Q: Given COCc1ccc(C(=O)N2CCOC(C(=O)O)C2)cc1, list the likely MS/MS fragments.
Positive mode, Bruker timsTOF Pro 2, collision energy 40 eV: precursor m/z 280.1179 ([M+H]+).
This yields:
   Ion m/z         RA annotation
--------------------------------
   89.0388         78      C7H5+
  118.0416          5     C8H6O+
  121.0652          7     C8H9O+
  149.0607        100    C9H9O2+
